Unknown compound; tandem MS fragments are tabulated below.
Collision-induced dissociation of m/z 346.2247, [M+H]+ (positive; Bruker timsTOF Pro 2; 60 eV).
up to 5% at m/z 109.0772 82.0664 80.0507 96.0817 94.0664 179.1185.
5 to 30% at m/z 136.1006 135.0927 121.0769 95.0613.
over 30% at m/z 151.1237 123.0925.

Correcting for [M+H]+, the parent compound comes out at 346.2247 - 1.0073 = 345.2174 Da.
18 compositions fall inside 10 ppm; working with C18H27N5O2 (+2.7 ppm; RDBE 8).
Fragment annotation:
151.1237 C9H15N2+, loss of C9H13N3O2
136.1006 C8H12N2+, loss of C10H16N3O2
135.0927 C8H11N2+, loss of C10H17N3O2
123.0925 C7H11N2+, loss of C11H17N3O2
121.0769 C7H9N2+, loss of C11H19N3O2
Bond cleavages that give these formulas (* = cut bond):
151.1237 *Cc1c(CC)nn(C)c1CC
136.1006 *c1c(CC)nn(C)c1CC
135.0927 *c1c(CC)nn(C)c1CC
Which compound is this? 2-(3,5-diethyl-1-methyl-1H-pyrazol-4-yl)-N-[(2R,3S)-2-(1-methyl-1H-pyrazol-4-yl)oxolan-3-yl]acetamide, C18H27N5O2, SMILES CCc1nn(C)c(CC)c1CC(=O)NC1CCOC1c1cnn(C)c1.
Similar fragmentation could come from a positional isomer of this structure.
